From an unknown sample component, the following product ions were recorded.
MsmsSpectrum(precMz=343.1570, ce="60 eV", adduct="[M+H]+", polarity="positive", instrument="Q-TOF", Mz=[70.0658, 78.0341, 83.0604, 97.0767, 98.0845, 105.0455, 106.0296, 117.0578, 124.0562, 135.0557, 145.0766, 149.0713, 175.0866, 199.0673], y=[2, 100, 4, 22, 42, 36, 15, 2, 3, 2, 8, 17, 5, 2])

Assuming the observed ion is [M+H]+, M is 343.1570 - 1.0073 = 342.1497 Da.
Candidates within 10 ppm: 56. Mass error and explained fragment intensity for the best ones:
C18H19FN4O2 +1.5 ppm, 100%
C15H20F2N4O3 -1.8 ppm, 100%
C11H16F2N10O +6.0 ppm, 100%
Explained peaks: C18H19FN4O2 ties C15H20F2N4O3. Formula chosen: C18H19FN4O2 (+1.5 ppm, RDBE 11).
Reading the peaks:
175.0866 C10H11N2O+, loss of C8H9FN2O
149.0713 C8H9N2O+, loss of C10H11FN2O
145.0766 C9H9N2+, loss of C9H11FN2O2
98.0845 C5H10N2+, loss of C13H10FN2O2
97.0767 C5H9N2+, loss of C13H11FN2O2
83.0604 C4H7N2+, loss of C14H13FN2O2
78.0341 C5H4N+, loss of C13H16FN3O2
Matched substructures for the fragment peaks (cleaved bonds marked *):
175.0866 *CCN(CC*)C(=O)c1ccccn1
98.0845 *CN1CCN(*)CC1
97.0767 *CN1CCN(*)CC1
83.0604 *N1CCN(*)CC1
Annotated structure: N-(4-fluorophenyl)-2-[4-(pyridine-2-carbonyl)piperazin-1-yl]acetamide (C18H19FN4O2), O=C(CN1CCN(C(=O)c2ccccn2)CC1)Nc1ccc(F)cc1
